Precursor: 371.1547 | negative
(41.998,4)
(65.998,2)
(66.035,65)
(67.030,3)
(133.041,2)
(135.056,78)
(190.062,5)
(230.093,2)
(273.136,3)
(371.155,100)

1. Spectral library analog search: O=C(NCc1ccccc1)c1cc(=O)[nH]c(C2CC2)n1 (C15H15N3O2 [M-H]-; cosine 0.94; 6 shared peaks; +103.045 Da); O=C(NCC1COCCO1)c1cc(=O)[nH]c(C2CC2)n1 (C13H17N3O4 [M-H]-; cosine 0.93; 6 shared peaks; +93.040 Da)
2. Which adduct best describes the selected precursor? [M-H]-
3. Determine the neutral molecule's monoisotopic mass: 372.1620
4. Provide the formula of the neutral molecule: C19H24N4O2S
5. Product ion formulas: 190.062 C9H8N3O2-; 135.056 C7H7N2O-; 67.030 C3H3N2-; 66.035 C4H4N-; 41.998 CNO-
6. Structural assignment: O=C(NCC1CCN(Cc2cccs2)CC1)c1cc(=O)[nH]c(C2CC2)n1
7. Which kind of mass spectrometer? Orbitrap ID-X
8. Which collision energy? stepped or merged NCE 20/45/60
